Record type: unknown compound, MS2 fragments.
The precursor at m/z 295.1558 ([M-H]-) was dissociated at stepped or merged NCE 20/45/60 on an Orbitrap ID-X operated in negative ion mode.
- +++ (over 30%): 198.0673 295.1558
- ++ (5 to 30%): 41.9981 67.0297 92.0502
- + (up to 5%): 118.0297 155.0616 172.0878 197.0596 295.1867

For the [M-H]- case the neutral comes to 295.1558 + 1.0073 = 296.1631 Da.
5 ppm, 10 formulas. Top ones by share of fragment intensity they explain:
C9H24N6O3S +0.1 ppm, 82%
C17H20N4O -2.1 ppm, 100%
C12H20F4N4 +2.3 ppm, 25%
C10H17FN10 +3.1 ppm, 27%
C9H22ClFN8 -3.1 ppm, 66%
C17H20N4O explains the most fragment signal, so it is taken as the formula (-2.1 ppm, 10 rings plus double bonds).
Taking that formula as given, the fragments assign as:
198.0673 C11H8N3O-, loss of C6H11N
118.0297 C7H4NO-, loss of C10H15N3
92.0502 C6H6N-, loss of C11H13N3O
67.0297 C3H3N2-, loss of C14H16N2O
41.9981 CNO-, loss of C16H19N3; cyanate
For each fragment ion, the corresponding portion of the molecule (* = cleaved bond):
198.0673 *C(=O)Nc1cccc(Cn2ccnc2)c1
118.0297 *C(=O)Nc1cccc(*)c1
92.0502 *Nc1cccc(*)c1
67.0297 *n1ccnc1
Hence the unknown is O=C(Nc1cccc(Cn2ccnc2)c1)N1C2CCC1CC2, corresponding to C17H20N4O.
Spatial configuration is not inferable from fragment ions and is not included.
